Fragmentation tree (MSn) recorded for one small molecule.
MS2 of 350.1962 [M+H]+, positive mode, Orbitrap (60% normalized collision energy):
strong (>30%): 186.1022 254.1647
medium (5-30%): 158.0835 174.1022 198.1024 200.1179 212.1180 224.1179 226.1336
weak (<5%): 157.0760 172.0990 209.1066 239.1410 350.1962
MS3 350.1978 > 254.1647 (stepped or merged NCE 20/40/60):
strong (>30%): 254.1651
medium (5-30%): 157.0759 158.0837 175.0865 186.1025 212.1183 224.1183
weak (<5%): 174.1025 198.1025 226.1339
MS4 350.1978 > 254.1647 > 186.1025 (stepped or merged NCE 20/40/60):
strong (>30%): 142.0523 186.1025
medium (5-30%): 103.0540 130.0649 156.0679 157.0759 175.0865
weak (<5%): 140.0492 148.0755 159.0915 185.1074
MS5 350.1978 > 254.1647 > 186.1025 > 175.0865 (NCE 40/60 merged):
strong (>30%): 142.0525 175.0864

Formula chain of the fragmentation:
C20H24N5O+ -(C4H4N2O)-> C16H20N3+ -(C5H8)-> C11H12N3+
1. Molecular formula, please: C20H23N5O
2. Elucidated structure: Cc1cc(C)c2ccc(N3CCC(COc4cnccn4)CC3)nc2n1
3. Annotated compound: 2,4-dimethyl-7-{4-[(pyrazin-2-yloxy)methyl]piperidin-1-yl}-1,8-naphthyridine
